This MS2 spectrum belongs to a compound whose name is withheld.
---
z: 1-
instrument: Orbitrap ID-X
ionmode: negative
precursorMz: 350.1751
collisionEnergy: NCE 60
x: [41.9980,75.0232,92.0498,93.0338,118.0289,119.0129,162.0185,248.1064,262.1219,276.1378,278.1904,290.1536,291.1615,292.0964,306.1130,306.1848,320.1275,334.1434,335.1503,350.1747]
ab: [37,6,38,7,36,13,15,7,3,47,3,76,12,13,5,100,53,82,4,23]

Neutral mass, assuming [M-H]-: 350.1751 + 1.0073 = 351.1824 Da.
Within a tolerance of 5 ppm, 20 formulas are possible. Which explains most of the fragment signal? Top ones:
C16H26N5O2P -0.1 ppm, 99%
C12H23F2N7O3 -1.9 ppm, 89%
C22H25NO3 -3.0 ppm, 100%
C14H27ClFN5O2 -3.9 ppm, 90%
Flag: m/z 278.1904 has no C16H26N5O2P-derived formula; C22H25NO3 gives C20H24N-.
The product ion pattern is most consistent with C22H25NO3 (mass error -3.0 ppm, RDBE 11).
Product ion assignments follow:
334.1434 C21H20NO3-, loss of CH4
320.1275 C20H18NO3-, loss of C2H6
306.1848 C21H24NO-, loss of carbon dioxide (CO2)
290.1536 C20H20NO-, loss of C2H4O2
276.1378 C19H18NO-, loss of C3H6O2
162.0185 C8H4NO3-, loss of C14H20
118.0289 C7H4NO-, loss of C15H20O2
92.0498 C6H6N-, loss of C16H18O3
41.9980 CNO-, loss of C21H24O2; cyanate
Substructures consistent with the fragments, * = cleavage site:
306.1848 *c1ccc(NC(=O)c2ccc3c(c2)C(C)(C)CCC3(C)C)cc1
162.0185 *C(=O)Nc1ccc(C(=O)O)cc1
92.0498 *Nc1ccc(*)cc1
So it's CC1(C)CCC(C)(C)c2cc(C(=O)Nc3ccc(C(=O)O)cc3)ccc21, which fits C22H25NO3.
Compound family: Anilides
